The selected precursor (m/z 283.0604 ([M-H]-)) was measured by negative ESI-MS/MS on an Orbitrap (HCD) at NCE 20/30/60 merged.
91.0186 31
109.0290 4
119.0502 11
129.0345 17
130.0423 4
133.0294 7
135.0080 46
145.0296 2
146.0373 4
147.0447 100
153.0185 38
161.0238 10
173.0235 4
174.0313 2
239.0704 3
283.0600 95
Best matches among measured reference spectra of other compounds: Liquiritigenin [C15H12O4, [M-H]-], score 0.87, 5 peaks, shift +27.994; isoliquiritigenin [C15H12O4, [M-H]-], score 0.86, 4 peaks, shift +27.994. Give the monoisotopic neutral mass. 284.0685. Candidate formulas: C10H13N4O4P (+0.8 ppm), C16H12O5 (-2.8 ppm), C12H8F4N4 (-2.9 ppm), C6H14Cl2N8O (+3.2 ppm); 22 CHNOPSFCl formulas within 5 ppm. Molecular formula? C16H12O5. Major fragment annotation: 161.0238 C9H5O3-, 147.0447 C9H7O2-, 146.0373 C9H6O2-, 135.0080 C7H3O3-, 133.0294 C8H5O2-, 129.0345 C9H5O-, 119.0502 C8H7O-, 91.0186 C6H3O-. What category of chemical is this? Homoisoflavonoids. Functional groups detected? ketone; phenol; benzene ring. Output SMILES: O=C1C(=Cc2ccc(O)c(O)c2)COc2cc(O)ccc21. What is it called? Sappanone a. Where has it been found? Biancaea sappan, Biancaea decapetala.
